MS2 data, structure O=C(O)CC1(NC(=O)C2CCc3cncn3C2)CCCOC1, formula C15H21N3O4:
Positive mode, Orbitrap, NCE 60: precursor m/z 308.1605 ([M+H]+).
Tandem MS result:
69.070:14
71.049:33
79.054:23
81.045:39
94.065:26
95.049:13
97.065:49
104.049:18
109.076:36
113.060:24
121.076:73
137.071:78
148.087:19
149.071:67
166.098:100
167.082:24
